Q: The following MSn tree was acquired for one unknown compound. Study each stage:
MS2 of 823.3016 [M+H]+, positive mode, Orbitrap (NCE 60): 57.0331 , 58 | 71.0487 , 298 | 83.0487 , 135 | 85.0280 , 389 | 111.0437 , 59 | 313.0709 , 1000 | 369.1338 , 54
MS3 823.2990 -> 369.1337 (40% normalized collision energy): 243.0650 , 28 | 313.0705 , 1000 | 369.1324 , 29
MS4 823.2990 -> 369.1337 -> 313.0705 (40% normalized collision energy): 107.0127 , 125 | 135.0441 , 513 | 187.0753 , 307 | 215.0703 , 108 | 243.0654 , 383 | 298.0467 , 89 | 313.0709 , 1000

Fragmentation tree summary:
C39H51O19+ -(C18H30O13)-> C21H21O6+ -(C4H8)-> C17H13O6+
1. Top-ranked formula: C39H50O19
2. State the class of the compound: Phenylpropanoids and polyketides > Flavonoids > Flavonoid glycosides
3. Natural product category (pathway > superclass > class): Shikimates and Phenylpropanoids / Flavonoids
4. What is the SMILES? COc1ccc(-c2oc3c(CC=C(C)C)c(OC4OC(CO)C(O)C(O)C4O)cc(O)c3c(=O)c2OC2OC(C)C(O)C(O)C2OC2OC(C)C(O)C(O)C2O)cc1
5. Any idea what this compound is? Epimedin C
